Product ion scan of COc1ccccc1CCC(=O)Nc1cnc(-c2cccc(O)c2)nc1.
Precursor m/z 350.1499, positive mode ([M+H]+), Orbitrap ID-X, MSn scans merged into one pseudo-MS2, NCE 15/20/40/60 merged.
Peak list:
high (over 30%):
161.0709, 188.0818, 350.1498
mid (5 to 30%):
91.0541, 121.0647, 133.0760, 143.0603, 160.0869
